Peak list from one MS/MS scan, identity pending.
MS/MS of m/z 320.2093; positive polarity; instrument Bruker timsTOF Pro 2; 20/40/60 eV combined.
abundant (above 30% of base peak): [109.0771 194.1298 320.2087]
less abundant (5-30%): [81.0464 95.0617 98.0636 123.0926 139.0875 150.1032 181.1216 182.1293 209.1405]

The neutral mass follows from [M+H]+ as 320.2093 - 1.0073 = 319.2020 Da.
Candidate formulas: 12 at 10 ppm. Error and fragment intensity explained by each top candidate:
C16H25N5O2 +3.8 ppm, 97%
C11H23F2N9 -7.6 ppm, 97%
C13H26F5N3 -8.4 ppm, 56%
On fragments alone C16H25N5O2 and C11H23F2N9 are a draw. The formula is C16H25N5O2 (+3.8 ppm, RDBE 7).
The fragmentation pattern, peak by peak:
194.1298 C10H16N3O+, loss of C6H10N2O
182.1293 C9H16N3O+, loss of C7H10N2O
150.1032 C8H12N3+, loss of C8H14N2O2
139.0875 C7H11N2O+, loss of C9H15N3O
123.0926 C7H11N2+, loss of C9H15N3O2
109.0771 C6H9N2+, loss of C10H17N3O2
95.0617 C5H7N2+, loss of C11H19N3O2
81.0464 C4H5N2+, loss of C12H21N3O2
Thus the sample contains 4-[(3-tert-butyl-1,2,4-oxadiazol-5-yl)methyl]-2-(1-ethyl-1H-pyrazol-4-yl)morpholine (C16H25N5O2), drawn as CCn1cc(C2CN(Cc3nc(C(C)(C)C)no3)CCO2)cn1.
